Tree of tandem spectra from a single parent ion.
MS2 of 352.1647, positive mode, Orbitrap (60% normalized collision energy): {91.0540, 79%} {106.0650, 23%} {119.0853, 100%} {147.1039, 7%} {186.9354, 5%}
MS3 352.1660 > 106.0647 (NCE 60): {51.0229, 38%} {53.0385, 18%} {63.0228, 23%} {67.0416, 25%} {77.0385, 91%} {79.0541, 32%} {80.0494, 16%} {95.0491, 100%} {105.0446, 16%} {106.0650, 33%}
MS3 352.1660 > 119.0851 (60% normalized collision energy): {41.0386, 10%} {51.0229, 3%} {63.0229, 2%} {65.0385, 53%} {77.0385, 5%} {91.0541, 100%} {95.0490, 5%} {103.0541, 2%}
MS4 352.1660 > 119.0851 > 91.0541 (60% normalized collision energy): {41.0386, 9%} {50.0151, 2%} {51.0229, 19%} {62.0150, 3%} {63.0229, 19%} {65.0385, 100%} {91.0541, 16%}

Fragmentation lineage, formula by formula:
C20H22N3O3+ -(C13H14N2O3)-> C7H8N+
C20H22N3O3+ -(C11H11N3O3)-> C9H11+ -(C2H4)-> C7H7+
ADDUCT	[M+H]+
FORMULA	C20H21N3O3
SMILES	CC(C)(C(=O)Nc1ccc(CC2NC(=O)NC2=O)cc1)c1ccccc1
